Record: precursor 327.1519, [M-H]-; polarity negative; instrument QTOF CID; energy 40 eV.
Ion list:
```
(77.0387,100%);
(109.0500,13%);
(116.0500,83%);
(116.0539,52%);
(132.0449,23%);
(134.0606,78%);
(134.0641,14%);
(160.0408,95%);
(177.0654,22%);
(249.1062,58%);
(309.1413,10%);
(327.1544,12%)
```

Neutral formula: C19H21FN2O2
Enter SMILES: CC(CCc1cccc(F)c1)NC(=O)CNC(=O)c1ccccc1
Which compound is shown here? N-[4-(3-fluorophenyl)butan-2-yl]-2-(phenylformamido)acetamide
